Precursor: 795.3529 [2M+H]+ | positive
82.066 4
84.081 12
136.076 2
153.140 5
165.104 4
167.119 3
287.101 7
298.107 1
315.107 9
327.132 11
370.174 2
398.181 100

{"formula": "C18H22F3N5O2", "fragments": "84.081 C5H10N+; 82.066 C5H8N+", "diagnostic_ions": "84.081 = tetrahydropyridinium (piperidine type)", "smiles": "O=C(c1nnn(C2CCNCC2)c1C)N(C)Cc1cccc(OC(F)(F)F)c1", "instrument": "Bruker timsTOF Pro 2", "collision_energy": "40 eV", "ccs": "276.3"}
